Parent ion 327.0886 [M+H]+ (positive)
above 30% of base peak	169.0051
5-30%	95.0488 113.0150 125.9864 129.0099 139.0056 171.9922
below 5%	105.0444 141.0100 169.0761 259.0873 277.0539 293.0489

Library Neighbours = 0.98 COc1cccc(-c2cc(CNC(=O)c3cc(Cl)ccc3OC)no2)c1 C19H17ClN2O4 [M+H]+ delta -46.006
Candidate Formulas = C11H12ClFN8O (+2.0 ppm), C18H15ClN2O2 (-2.7 ppm), C11H14F4N4OS (-3.4 ppm), C12H20Cl2F4O (-4.3 ppm); 43 CHNOPSFCl formulas within 5 ppm
Formula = C18H15ClN2O2
Fragments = 169.0051 C8H6ClO2+, 129.0099 C6H6ClO+, 125.9864 C6H3ClO+
Instrument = Orbitrap ID-X
Collision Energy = 60% (normalized)
